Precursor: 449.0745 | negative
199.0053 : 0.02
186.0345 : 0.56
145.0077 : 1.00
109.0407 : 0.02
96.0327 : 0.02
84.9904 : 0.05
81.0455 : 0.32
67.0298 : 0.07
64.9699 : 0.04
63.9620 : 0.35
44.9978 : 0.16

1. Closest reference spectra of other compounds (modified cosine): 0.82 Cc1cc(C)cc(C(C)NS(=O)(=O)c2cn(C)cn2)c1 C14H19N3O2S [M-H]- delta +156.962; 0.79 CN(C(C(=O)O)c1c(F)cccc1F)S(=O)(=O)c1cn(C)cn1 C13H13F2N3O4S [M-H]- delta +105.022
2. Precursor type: [M+HCOO]-
3. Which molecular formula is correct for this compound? C15H15F3N4O4S
4. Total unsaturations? 9
5. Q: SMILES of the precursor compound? Cn1cnc(S(=O)(=O)NC2CCN(c3cccc(OC(F)(F)F)c3)C2=O)c1
6. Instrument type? Orbitrap ID-X
7. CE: NCE 60
